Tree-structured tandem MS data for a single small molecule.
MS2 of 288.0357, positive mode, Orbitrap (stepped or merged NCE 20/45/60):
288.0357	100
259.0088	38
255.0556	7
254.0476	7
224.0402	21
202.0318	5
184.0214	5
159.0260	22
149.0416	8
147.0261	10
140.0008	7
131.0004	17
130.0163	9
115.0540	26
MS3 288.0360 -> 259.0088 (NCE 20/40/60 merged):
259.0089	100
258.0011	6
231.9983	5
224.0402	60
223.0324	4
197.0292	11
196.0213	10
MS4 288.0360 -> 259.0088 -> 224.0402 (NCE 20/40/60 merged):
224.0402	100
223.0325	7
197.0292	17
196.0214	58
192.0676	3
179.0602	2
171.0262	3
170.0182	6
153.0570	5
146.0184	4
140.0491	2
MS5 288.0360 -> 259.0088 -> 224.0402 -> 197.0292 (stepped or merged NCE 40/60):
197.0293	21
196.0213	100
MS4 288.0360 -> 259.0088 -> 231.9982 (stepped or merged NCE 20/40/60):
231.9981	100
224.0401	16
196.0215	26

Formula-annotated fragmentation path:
C14H11ClN3S+ -(CH3N)-> C13H8ClN2S+ -(Cl)-> C13H8N2S+ -(CHN)-> C12H7NS+
C14H11ClN3S+ -(CH3N)-> C13H8ClN2S+ -(CHN)-> C12H7ClNS+
Question: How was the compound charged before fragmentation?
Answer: [M+H-H2O]+
Question: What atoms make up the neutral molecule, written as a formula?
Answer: C14H12ClN3OS
Question: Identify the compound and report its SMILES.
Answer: c1nc(NCC(O)c2csc3ccccc23)ncc1Cl
